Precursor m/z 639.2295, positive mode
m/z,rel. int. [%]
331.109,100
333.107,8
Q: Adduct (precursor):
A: [2M+Na]+
Q: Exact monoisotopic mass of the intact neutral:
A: 308.1195
Q: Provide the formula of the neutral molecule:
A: C15H20N2O3S
Q: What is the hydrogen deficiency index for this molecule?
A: 7
Q: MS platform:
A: Bruker timsTOF Pro 2
Q: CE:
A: stepped 20/40/60 eV
Q: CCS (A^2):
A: 237.7
